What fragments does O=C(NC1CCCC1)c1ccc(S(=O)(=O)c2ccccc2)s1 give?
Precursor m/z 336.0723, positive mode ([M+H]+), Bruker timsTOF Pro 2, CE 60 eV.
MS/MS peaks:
<productMz>250.9832 146.9575 130.9622 127.0098 125.0063 114.0018 110.9906 110.0069 109.9829 98.9909 98.0067 97.9830 97.0116 86.9908 82.9958 81.9884 81.0344 77.0400 70.9959</productMz>
<intensity>0.05 0.11 0.03 0.03 0.70 0.19 0.12 0.03 0.06 0.08 0.02 0.08 0.80 0.12 0.11 0.06 0.02 1.00 0.04</intensity>
<label>"C11H7O3S2+" "C4H3O2S2+" "C4H3OS2+" "C5H5NOS+" "C6H5OS+" "" "C5H3OS+" "C5H4NS+" "C5H2OS+" "" "C4H4NS+" "" "C5H5S+" "" "C4H3S+" "C4H2S+" "C5H5O+" "C6H5+" ""</label>
Collision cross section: 183.7
